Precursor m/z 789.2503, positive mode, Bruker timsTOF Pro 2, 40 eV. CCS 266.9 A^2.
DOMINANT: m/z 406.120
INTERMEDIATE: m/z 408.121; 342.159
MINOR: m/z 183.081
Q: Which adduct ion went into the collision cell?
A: [2M+Na]+
Q: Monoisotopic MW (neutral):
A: 383.1304
Q: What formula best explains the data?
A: C20H21N3O3S
Q: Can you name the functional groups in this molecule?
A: sulfone; benzene ring
Q: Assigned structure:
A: O=S(=O)(Cc1ccccc1Oc1ccccc1)c1nnc2n1CCCCC2
